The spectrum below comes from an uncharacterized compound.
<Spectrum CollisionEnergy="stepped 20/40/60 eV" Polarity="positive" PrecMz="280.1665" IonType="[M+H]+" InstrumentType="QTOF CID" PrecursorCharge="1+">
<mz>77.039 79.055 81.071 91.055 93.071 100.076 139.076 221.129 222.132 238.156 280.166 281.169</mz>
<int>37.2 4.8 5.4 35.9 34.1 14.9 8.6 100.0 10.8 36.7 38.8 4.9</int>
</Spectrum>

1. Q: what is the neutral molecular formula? C14H21N3O3
2. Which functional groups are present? amide
3. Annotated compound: N-[2-(5-{6-oxaspiro[2.5]octan-1-yl}-1,2,4-oxadiazol-3-yl)propan-2-yl]acetamide
4. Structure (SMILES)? CC(=O)NC(C)(C)c1noc(C2CC23CCOCC3)n1
